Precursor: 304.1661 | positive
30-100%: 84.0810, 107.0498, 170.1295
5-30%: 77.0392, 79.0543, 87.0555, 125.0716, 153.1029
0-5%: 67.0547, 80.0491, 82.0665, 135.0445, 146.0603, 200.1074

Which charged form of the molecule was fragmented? [M+H]+
Deduce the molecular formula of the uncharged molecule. C16H21N3O3
Give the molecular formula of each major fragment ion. 170.1295 C8H16N3O+; 153.1029 C8H13N2O+; 125.0716 C6H9N2O+; 107.0498 C7H7O+; 87.0555 C3H7N2O+; 84.0810 C5H10N+; 79.0543 C6H7+; 77.0392 C6H5+
What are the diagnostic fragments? 84.0810 = tetrahydropyridinium (piperidine type), 77.0392 = phenyl
SMILES: O=C(Cc1ccccc1O)N1CCC(N2CCNC2=O)CC1
Which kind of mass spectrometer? Bruker timsTOF Pro 2
Which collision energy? 40 eV
Collision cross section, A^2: 166.9
